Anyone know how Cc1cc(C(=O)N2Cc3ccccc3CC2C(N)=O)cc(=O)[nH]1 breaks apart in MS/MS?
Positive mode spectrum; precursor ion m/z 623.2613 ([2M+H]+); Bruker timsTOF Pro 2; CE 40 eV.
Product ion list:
STRONG, > 30 %: 267.113. MEDIUM, 5–30 %: 295.109 / 136.040. WEAK, ≤ 5 %: 312.133.
